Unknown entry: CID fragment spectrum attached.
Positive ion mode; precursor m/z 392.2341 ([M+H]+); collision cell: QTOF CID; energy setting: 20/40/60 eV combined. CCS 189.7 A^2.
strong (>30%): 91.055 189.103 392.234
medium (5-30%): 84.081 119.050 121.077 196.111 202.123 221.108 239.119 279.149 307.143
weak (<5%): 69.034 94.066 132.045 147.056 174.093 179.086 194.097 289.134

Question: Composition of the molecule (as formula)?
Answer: C24H29N3O2
Question: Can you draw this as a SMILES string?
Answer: O=C(NCc1cccc(NC(=O)C2CC2)c1)c1ccc(CN2CCCCC2)cc1
